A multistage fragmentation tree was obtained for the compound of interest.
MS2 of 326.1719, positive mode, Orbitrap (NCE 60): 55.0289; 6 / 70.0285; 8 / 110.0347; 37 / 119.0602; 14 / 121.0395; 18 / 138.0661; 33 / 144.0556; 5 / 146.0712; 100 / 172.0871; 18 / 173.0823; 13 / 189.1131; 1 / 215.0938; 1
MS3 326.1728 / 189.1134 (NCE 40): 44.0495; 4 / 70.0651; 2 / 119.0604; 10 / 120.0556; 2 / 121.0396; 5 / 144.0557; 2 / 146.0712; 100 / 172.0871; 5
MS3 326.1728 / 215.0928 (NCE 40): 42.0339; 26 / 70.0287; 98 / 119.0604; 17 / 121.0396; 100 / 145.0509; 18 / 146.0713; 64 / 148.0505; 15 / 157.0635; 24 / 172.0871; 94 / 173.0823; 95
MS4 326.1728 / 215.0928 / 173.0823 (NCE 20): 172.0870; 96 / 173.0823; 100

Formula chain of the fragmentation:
C16H20N7O+, minus C6H7N3O gives C10H13N4+
C16H20N7O+, minus C5H9N3 gives C11H11N4O+, minus C2H2O gives C9H9N4+
Adduct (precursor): [M+H]+
Candidate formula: C16H19N7O
Suggested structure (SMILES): CCn1cc(NC(=O)N2CCN(c3ccc(C#N)cn3)CC2)cn1
